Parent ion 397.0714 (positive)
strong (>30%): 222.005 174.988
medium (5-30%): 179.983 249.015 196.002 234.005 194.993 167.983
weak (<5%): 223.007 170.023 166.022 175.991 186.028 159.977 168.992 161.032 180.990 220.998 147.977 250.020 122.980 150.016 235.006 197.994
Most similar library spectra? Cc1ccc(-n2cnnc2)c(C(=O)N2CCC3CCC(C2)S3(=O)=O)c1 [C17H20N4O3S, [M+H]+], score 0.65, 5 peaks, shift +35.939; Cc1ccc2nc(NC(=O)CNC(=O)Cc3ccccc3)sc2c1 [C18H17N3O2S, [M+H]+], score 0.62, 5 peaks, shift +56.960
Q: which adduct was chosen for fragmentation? [M+H]+
Elemental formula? C14H16ClF3N4O2S
Which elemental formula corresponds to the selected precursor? C14H17ClF3N4O2S+
Which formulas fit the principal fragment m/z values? 249.015 C8H5ClF3N4+; 234.005 C8H4ClF3N3+; 222.005 C7H4ClF3N3+
What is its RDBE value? 7
Can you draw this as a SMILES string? O=S(=O)(CCC1CCC1)NCc1nnc2c(Cl)cc(C(F)(F)F)cn12
Which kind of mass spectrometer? Bruker timsTOF Pro 2
Which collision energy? 60 eV
CCS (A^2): 187.3
